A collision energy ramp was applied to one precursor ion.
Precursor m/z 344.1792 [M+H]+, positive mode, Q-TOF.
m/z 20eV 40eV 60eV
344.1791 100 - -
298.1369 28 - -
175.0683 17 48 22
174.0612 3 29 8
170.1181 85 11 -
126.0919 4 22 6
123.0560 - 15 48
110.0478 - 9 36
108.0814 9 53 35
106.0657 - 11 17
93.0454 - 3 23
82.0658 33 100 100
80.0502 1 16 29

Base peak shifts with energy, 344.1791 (C16H24F2N3O3+) first, then 82.0658 (C5H8N+) at the top of the ramp.
FRAGMENTS: 298.1369 C14H18F2N3O2+; 175.0683 C7H9F2N2O+; 174.0612 C7H8F2N2O+; 170.1181 C9H16NO2+; 126.0919 C7H12NO+; 110.0478 C5H6N2O+; 106.0657 C7H8N+; 82.0658 C5H8N+
FORMULA: C16H23F2N3O3
SMILES: CCON1CCC(CC(=O)Nc2cccc(OCC(F)F)n2)CC1
